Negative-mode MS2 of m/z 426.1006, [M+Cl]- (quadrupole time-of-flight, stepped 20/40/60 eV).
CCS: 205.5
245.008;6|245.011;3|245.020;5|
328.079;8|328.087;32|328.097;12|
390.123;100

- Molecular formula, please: C19H22ClN3O4
- Which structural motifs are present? alcohol, urea, benzene ring, pyridine, piperidine, aryl chloride
- SMILES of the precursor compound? O=C(Nc1ccnc(Oc2ccccc2Cl)c1)N1CCCC(OCCO)C1
